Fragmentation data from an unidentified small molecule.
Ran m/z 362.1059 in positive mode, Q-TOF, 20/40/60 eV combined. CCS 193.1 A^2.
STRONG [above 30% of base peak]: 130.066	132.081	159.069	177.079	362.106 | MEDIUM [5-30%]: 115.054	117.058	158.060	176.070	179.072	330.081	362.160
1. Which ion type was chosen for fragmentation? [M+H]+
2. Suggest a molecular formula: C18H19NO5S
3. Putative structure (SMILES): COCc1ccc(S(=O)(=O)Nc2ccc(C3CC3C(=O)O)cc2)cc1
